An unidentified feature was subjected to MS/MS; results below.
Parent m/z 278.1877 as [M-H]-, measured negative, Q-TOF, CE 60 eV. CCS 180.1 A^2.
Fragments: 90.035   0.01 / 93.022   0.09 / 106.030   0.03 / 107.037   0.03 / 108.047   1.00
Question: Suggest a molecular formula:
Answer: C15H25N3O2
Question: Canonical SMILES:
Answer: Cc1cc(O)nc(C(=O)NC(CC(C)C)CN(C)C)c1
